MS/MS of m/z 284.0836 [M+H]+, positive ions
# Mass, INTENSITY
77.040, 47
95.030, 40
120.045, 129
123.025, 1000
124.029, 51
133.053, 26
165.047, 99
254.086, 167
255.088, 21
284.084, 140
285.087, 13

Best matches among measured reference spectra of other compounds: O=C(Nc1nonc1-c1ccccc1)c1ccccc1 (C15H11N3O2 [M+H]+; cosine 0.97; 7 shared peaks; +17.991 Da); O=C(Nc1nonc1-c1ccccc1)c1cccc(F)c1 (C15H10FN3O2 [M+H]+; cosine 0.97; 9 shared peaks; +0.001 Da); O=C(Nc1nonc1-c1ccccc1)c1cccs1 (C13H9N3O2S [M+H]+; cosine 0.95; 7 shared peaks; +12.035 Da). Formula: C15H10FN3O2. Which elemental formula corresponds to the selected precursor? C15H11FN3O2+. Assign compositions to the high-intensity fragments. 123.025 C7H4FO+, 95.030 C6H4F+. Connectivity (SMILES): O=C(Nc1nonc1-c1ccccc1)c1ccc(F)cc1. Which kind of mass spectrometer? Bruker timsTOF Pro 2. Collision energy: 20 eV. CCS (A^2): 159.8.
